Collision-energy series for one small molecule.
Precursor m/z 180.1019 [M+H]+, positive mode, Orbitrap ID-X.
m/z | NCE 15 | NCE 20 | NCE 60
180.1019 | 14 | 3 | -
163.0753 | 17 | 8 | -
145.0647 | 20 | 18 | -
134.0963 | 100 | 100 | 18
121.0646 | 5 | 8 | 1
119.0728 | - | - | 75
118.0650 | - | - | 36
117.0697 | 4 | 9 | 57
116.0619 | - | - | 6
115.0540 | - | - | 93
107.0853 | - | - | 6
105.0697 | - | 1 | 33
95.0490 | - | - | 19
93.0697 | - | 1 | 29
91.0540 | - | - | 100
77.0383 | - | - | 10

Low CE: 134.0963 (C9H12N+) most intense. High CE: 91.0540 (C7H7+) most intense.
FRAGMENTS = 163.0753 C10H11O2+, 145.0647 C10H9O+, 134.0963 C9H12N+, 119.0728 C8H9N+, 118.0650 C8H8N+, 117.0697 C9H9+, 115.0540 C9H7+, 105.0697 C8H9+
FORMULA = C10H13NO2
SMILES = Cc1ccc(CC(N)C(=O)O)cc1
